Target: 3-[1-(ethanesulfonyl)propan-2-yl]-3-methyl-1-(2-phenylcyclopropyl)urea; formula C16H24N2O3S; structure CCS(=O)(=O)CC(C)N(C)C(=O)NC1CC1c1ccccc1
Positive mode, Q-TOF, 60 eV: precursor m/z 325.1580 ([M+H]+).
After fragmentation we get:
mzs = [77.006, 115.055, 81.001, 91.055, 117.070, 79.021, 109.032, 95.017, 72.081, 120.082, 166.092, 89.039, 140.049, 106.066, 116.050, 77.038, 142.065, 132.082, 107.016, 141.058];
intensities = [100, 97, 74, 66, 46, 45, 29, 20, 20, 13, 10, 5, 5, 5, 4, 4, 3, 3, 3, 3];
annotation = ["C2H5OS+", "C9H7+", "CH5O2S+", "C7H7+", "C9H9+", "C2H7OS+", "C3H9O2S+", "C2H7O2S+", "C4H10N+", "C8H10N+", "C6H16NO2S+", "C7H5+", "C10H6N+", "", "C8H6N+", "C6H5+", "C10H8N+", "C9H10N+", "C3H7O2S+", ""]
CCS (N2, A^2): 177.8
